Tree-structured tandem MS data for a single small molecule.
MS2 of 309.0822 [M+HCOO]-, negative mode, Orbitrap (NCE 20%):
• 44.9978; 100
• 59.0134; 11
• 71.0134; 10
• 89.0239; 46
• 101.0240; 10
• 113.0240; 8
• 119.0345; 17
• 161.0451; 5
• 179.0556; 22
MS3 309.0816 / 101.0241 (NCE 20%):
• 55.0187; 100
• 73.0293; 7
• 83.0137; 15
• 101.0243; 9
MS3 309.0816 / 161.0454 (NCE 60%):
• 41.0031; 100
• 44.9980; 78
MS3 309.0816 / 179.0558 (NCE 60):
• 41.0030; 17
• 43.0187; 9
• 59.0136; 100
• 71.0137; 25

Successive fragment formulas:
C11H17O10-, minus C7H12O7 gives C4H5O3-
C11H17O10-, minus C5H8O5 gives C6H9O5-
C11H17O10-, minus C5H6O4 gives C6H11O6-
1. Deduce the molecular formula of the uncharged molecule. C10H16O8
2. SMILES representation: O=C1CC(OC2OC(CO)C(O)C(O)C2O)CO1
3. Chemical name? Kinsenoside
4. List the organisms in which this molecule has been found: Anoectochilus formosanus, Goodyera schlechtendaliana, Anoectochilus koshunensis and 2 more
